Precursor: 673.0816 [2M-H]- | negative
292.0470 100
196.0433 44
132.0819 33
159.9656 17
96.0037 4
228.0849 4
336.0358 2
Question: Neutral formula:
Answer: C15H15NO4S2
Question: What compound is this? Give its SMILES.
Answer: CC1Cc2ccccc2N1S(=O)(=O)c1ccc(CC(=O)O)s1
Question: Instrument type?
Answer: Bruker timsTOF Pro 2
Question: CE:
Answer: 20/40/60 eV combined
Question: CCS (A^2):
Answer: 237.1
